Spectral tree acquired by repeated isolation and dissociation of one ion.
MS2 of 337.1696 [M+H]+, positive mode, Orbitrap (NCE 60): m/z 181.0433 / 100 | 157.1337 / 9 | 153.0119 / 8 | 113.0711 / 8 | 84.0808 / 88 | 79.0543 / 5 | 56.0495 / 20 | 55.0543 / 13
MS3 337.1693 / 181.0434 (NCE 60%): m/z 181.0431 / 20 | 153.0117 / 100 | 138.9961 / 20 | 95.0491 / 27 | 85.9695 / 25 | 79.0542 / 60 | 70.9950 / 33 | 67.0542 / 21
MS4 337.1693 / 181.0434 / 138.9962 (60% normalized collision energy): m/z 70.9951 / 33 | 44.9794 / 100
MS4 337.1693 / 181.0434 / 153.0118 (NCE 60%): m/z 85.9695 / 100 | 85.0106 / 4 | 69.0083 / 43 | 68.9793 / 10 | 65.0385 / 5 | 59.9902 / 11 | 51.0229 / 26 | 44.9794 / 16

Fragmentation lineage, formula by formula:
C16H25N4O2S+, minus C8H16N2O gives C8H9N2OS+, minus C3H6 gives C5H3N2OS+
C16H25N4O2S+, minus C8H16N2O gives C8H9N2OS+, minus C2H4 gives C6H5N2OS+
Which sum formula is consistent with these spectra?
C16H24N4O2S
Give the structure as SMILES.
c1(NC(=O)N2CCC(N(C)C(C)=O)CC2)nc2c(s1)CCCC2
